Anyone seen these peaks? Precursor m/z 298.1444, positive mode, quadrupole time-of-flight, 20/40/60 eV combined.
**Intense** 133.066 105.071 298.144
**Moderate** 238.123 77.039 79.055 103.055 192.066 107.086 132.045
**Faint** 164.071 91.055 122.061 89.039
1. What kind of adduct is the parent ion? [M+H]+
2. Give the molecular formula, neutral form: C18H19NO3
3. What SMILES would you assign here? COC(=O)Cc1ccc(NC(=O)c2cc(C)cc(C)c2)cc1
